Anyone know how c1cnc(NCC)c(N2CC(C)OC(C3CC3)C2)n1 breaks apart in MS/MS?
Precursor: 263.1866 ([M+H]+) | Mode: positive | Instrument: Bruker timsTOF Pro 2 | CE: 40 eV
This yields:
add_peak(94.041, 22)(C4H4N3+) add_peak(96.056, 18)(C4H6N3+) add_peak(110.072, 15)(C5H8N3+) add_peak(120.056, 14)(C6H6N3+) add_peak(121.051, 100)(C5H5N4+) add_peak(122.059, 37)(C7H8NO+) add_peak(123.067, 16)(C5H7N4+) add_peak(134.072, 13)(C7H8N3+) add_peak(135.067, 49)(C6H7N4+) add_peak(137.083, 42)(C6H9N4+) add_peak(148.075, 12) add_peak(149.083, 42)(C7H9N4+) add_peak(150.091, 55) add_peak(161.084, 16)(C8H9N4+) add_peak(163.099, 15)(C8H11N4+) add_peak(175.098, 14)(C9H11N4+) add_peak(179.093, 23)(C8H11N4O+) add_peak(179.130, 15)(C9H15N4+) add_peak(189.114, 15)(C10H13N4+)
